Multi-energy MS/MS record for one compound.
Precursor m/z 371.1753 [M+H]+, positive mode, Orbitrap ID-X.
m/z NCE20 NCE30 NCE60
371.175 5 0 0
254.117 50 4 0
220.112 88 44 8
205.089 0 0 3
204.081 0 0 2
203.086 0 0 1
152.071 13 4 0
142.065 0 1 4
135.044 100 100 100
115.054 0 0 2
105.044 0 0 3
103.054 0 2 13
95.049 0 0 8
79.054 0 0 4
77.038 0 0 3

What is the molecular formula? C24H22N2O2. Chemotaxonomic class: Organoheterocyclic compounds / Indoles and derivatives. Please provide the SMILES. COc1ccccc1C(=O)NCC(c1ccccc1)c1c[nH]c2ccccc12.
